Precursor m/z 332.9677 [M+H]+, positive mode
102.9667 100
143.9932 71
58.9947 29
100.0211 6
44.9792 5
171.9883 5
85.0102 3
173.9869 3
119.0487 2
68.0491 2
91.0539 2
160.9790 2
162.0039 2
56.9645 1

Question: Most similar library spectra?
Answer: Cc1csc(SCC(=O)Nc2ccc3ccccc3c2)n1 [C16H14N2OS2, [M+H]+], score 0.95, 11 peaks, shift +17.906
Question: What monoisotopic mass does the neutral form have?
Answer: 331.9612
Question: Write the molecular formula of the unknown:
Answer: C12H10Cl2N2OS2
Question: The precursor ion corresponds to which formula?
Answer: C12H11Cl2N2OS2+
Question: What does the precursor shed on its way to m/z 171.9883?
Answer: C6H5Cl2N
Question: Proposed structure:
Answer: Cc1csc(SCC(=O)Nc2c(Cl)cccc2Cl)n1
Question: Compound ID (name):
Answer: N-(2,6-dichlorophenyl)-2-[(4-methyl-1,3-thiazol-2-yl)sulfanyl]acetamide
Question: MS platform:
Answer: Orbitrap ID-X
Question: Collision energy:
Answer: 60% (normalized)
